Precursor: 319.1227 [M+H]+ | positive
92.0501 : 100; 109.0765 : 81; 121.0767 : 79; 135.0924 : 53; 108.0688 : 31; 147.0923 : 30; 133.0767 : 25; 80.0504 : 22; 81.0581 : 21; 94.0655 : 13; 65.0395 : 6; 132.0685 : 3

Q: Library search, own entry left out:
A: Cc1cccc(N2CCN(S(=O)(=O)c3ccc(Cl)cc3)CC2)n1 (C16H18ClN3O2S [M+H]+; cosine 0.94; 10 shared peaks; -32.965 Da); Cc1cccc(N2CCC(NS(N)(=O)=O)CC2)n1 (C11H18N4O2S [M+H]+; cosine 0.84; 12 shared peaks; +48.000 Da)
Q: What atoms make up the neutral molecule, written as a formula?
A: C15H18N4O2S
Q: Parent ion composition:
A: C15H19N4O2S+
Q: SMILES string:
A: Cc1cccc(N2CCN(S(=O)(=O)c3cccnc3)CC2)n1
Q: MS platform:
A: Bruker timsTOF Pro 2
Q: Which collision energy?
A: 60 eV
Q: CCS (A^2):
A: 169.3
